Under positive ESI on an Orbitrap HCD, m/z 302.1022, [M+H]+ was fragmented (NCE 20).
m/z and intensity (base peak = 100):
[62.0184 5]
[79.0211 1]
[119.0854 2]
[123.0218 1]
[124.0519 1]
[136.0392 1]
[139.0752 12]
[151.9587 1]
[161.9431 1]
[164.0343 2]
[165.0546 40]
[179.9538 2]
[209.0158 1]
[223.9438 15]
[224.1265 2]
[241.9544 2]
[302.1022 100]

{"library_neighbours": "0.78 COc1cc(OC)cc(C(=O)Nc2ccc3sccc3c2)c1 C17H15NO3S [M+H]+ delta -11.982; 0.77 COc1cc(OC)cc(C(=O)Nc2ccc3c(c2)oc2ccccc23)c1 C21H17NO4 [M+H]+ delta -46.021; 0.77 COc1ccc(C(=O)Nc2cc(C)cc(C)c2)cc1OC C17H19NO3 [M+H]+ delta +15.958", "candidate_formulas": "C16H15NO5 (-0.3 ppm), C10H16N5O4P (+3.1 ppm), C11H18F3NO3S (-3.4 ppm), C10H21Cl2N3O3 (-3.6 ppm), C10H24NO3PS2 (+4.7 ppm); 22 CHNOPSFCl formulas within 5 ppm", "formula": "C16H15NO5", "precursor_ion": "C16H16NO5+", "fragments": "165.0546 C9H9O3+, 139.0752 C8H11O2+", "smiles": "COc1cc(OC)cc(C(=O)Nc2ccc3c(c2)OCO3)c1"}
